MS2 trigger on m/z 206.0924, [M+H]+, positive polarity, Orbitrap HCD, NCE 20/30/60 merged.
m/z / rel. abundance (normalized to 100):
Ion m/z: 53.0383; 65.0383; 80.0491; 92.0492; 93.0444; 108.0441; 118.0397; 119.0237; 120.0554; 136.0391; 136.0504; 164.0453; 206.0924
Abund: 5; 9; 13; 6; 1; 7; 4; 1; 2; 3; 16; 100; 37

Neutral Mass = 205.0851
Precursor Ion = C10H12N3O2+
Fragments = 164.0453 C7H6N3O2+; 136.0504 C6H6N3O+; 118.0397 C6H4N3+
Neutral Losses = C3H6 (propene) to 164.0453, C4H8O2 (C4H8O2) to 118.0397
Formula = C10H11N3O2
Rdbe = 7
Groups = carboxylic acid, pyridine, pyrazole
Smiles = CC(C)n1ncc2cc(C(=O)O)cnc21
